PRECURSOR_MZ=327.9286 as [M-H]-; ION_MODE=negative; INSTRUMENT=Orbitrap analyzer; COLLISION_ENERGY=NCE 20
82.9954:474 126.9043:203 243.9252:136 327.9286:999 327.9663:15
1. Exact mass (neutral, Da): 328.9371
2. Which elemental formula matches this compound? C11H8INOS
3. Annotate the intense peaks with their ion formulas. 243.9252 C7H3INO-; 126.9043 I-; 82.9954 C4H3S-
4. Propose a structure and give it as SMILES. O=C(Nc1ccc(I)cc1)c1cccs1
5. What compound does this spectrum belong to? N-(4-iodophenyl)thiophene-2-carboxamide
